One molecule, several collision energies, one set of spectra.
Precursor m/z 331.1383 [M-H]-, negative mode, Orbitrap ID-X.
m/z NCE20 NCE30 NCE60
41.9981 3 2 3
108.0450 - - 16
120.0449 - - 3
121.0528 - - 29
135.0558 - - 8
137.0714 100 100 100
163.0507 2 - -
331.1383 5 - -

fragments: 137.0714 C7H9N2O-; 108.0450 C6H6NO-
formula: C14H19F3N4O2
smiles: Cc1c[nH]c(=O)c(CNC(=O)NC2CCN(CC(F)(F)F)C2)c1
